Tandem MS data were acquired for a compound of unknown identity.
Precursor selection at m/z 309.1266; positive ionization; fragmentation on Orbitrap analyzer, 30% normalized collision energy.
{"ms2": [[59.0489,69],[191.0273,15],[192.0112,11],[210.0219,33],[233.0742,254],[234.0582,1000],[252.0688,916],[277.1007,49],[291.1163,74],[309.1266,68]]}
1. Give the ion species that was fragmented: [M+H]+
2. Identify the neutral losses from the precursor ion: H2O (water) to 291.1163
3. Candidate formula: C15H20N2O3S
4. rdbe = 7
5. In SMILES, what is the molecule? CCCn1ccc2sc(C)c(C(=O)NCCOC)c2c1=O
6. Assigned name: N-(2-METHOXYETHYL)-2-METHYL-4-OXO-5-PROPYL-4H,5H-THIENO[3,2-C]PYRIDINE-3-CARBOXAMIDE
